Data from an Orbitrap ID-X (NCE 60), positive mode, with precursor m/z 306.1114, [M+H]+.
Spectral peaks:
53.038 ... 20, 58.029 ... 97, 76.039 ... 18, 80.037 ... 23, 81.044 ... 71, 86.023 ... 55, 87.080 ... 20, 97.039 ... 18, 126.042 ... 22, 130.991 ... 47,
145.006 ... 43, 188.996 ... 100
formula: C11H19N3O5S
smiles: CC(C)C(C)(O)CNS(=O)(=O)c1cnn(CC(=O)O)c1
